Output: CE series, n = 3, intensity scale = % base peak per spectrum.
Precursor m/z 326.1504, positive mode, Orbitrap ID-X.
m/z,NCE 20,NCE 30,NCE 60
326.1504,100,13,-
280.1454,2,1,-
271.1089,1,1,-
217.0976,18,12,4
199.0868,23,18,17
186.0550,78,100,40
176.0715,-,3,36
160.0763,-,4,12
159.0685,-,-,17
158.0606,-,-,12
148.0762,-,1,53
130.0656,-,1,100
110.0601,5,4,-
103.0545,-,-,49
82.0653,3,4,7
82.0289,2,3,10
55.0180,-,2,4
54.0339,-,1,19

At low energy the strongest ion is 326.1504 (C18H20N3O3+), but at high energy 130.0656 (C9H8N+) outgrows it.
Precursor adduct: [M+H]+. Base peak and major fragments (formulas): 217.0976 C12H13N2O2+, 199.0868 C12H11N2O+, 186.0550 C11H8NO2+, 160.0763 C10H10NO+, 159.0685 C10H9NO+, 158.0606 C10H8NO+, 130.0656 C9H8N+, 82.0289 C4H4NO+. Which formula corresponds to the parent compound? C18H19N3O3. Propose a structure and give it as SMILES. CCc1nocc1CN(C)C(=O)c1ccc2c(C)cc(=O)[nH]c2c1.
